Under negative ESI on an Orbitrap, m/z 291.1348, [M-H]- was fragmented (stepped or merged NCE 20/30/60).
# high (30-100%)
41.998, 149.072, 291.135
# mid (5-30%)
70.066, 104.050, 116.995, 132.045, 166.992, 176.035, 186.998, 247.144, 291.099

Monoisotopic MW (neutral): 292.1423
What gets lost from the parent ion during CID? CO2 (carbon dioxide) to 247.144
What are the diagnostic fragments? 41.998 = cyanate
Identify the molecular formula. C15H20N2O4
Present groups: carboxylic acid; urea; benzene ring
Annotated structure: CC1CC(NC(=O)NCc2cccc(C(=O)O)c2)C(C)O1
